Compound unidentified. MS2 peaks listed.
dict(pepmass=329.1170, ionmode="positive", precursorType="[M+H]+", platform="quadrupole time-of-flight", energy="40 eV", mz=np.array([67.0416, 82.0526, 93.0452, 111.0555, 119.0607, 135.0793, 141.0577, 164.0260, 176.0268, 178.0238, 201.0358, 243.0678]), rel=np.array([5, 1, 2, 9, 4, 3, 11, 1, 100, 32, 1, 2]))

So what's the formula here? C17H17ClN4O
double_bond_equivalents: 11
Which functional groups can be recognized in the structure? alcohol, secondary amine, benzene ring, pyridine, pyrazole, aryl chloride
Give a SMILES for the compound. OC1CC(NCc2cc(Cl)cc3cccnc23)C1n1cccn1
